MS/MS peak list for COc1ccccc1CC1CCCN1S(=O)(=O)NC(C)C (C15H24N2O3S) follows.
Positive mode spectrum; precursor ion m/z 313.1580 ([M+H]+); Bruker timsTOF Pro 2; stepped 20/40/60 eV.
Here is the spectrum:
mz,intensity,formula
121.0654,100,C8H9O+
91.0549,61,C7H7+
190.1232,15,C12H16NO+
254.0853,14,C12H16NO3S+
175.1108,7,C12H15O+
93.0706,6,C7H9+
313.1590,6,C15H25N2O3S+
151.0541,5,
CCS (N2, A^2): 165.3
